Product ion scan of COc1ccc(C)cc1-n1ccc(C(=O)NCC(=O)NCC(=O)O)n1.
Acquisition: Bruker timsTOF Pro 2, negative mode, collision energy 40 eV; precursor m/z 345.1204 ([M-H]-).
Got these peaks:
strong (>30%): 172.064 [C10H8N2O-] 132.045
medium (5-30%): 187.088 [C11H11N2O-] 74.023 [C2H4NO2-] 113.035 [C4H5N2O2-] 216.078 [C11H10N3O2-] 255.065 171.056 [C10H7N2O-]
